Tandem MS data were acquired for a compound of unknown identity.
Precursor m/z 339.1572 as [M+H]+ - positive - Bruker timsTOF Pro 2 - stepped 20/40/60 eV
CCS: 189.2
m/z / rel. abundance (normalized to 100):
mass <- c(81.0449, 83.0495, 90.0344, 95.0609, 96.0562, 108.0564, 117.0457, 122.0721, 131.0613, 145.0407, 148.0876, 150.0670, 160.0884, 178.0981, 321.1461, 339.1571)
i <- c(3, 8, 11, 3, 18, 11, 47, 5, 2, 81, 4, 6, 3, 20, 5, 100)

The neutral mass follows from [M+H]+ as 339.1572 - 1.0073 = 338.1499 Da.
Accurate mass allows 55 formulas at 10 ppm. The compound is C17H18N6O2 (+2.4 ppm, 12 rings plus double bonds).
The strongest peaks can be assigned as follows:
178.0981 C9H12N3O+, loss of C8H7N3O
145.0407 C8H5N2O+, loss of C9H14N4O
117.0457 C7H5N2+, loss of C10H14N4O2
96.0562 C4H6N3+, loss of C13H13N3O2
90.0344 C6H4N+, loss of C11H15N5O2
Substructures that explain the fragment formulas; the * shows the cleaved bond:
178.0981 *C1CCOCC1Nc1ccncn1
145.0407 *C(=O)c1ccn2cncc2c1
117.0457 *c1ccn2cncc2c1
96.0562 *Nc1ccncn1
It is N-[(3S,4S)-3-[(pyrimidin-4-yl)amino]oxan-4-yl]imidazo[1,5-a]pyridine-7-carboxamide, C17H18N6O2; SMILES string O=C(NC1CCOCC1Nc1ccncn1)c1ccn2cncc2c1.
